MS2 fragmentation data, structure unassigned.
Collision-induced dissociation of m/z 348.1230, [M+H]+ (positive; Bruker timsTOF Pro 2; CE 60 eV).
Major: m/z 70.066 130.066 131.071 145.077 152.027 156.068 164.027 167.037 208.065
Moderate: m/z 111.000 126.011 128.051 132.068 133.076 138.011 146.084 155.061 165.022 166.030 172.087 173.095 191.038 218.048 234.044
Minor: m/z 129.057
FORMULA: C16H18ClN5O2
SMILES: Cc1cc(NC(=O)C2CCCN2C(N)=O)nn1-c1ccccc1Cl
